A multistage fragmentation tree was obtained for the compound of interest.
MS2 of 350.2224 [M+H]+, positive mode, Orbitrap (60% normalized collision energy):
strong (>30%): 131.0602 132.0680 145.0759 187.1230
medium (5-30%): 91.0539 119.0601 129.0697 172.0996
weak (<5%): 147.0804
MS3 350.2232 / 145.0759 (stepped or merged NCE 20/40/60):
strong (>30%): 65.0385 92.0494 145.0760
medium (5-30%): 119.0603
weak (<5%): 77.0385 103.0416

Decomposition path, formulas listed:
C22H28N3O+, minus C13H19NO gives C9H9N2+
Formula: C22H27N3O
Smiles: CC(C)CC(NC(=O)CCCc1ccccc1)c1nc2ccccc2[nH]1
